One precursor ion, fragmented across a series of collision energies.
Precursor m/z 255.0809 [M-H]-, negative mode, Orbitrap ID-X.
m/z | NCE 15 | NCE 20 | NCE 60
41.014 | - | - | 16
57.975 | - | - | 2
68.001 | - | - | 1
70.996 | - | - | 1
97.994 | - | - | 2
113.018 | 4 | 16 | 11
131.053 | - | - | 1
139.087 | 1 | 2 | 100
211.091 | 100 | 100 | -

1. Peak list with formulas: 211.091 C10H15N2OS-; 113.018 C4H5N2S-
2. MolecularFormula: C11H16N2O3S
3. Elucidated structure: CC(C)(C)CC(=O)Nc1nc(CC(=O)O)cs1
